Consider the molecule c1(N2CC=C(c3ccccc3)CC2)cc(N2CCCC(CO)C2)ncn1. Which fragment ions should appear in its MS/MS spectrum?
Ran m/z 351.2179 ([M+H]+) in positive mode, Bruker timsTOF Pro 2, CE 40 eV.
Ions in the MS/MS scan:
strong (over 30%):
221.140 [C11H17N4O+]
medium (5 to 30%):
149.083 [C7H9N4+]	203.130 [C11H15N4+]	351.219 [C21H27N4O+]
weak (up to 5%):
135.067 [C6H7N4+]
CCS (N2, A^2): 195.0
